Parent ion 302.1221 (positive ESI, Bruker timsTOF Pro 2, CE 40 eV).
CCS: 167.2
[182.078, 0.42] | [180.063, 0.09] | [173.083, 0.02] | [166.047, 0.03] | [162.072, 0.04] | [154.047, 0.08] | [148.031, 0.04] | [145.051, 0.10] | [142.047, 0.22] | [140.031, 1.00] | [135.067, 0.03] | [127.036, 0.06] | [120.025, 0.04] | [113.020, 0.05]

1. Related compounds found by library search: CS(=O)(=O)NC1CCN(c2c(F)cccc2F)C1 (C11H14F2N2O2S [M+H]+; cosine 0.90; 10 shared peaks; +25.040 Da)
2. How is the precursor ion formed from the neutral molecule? [M+H]+
3. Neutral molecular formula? C15H13F2N5
4. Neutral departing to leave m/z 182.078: C5H4N4
5. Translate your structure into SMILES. C1(Nc2nccnc2C#N)CCN(c2ccc(F)cc2F)C1
